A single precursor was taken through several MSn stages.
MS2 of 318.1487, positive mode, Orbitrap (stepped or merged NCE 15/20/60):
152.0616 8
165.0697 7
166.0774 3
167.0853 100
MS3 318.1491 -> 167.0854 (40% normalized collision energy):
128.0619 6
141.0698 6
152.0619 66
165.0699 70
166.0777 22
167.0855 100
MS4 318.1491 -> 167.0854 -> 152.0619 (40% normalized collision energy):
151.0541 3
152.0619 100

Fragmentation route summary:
C21H20NO2+ -(C8H9NO2)-> C13H11+ -(CH3)-> C12H8+
Question: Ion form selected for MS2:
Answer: [M+H]+
Question: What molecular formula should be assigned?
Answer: C21H19NO2
Question: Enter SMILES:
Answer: O=C(O)c1ccc(CNCc2ccc(-c3ccccc3)cc2)cc1
Question: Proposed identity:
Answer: 4-{[([1,1'-biphenyl]-4-ylmethyl)amino]methyl}benzoic acid
